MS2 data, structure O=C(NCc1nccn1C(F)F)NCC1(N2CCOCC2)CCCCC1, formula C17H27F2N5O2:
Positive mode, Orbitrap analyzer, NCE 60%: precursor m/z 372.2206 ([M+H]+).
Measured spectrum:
131.0411 = 100 C5H5F2N2+ | 88.0753 = 17 C4H10NO+ | 148.0677 = 11 C5H8F2N3+ | 95.0852 = 8 C7H11+ | 81.0444 = 5 C4H5N2+ | 174.0471 = 5 C6H6F2N3O+ | 119.0412 = 4 C4H5F2N2+
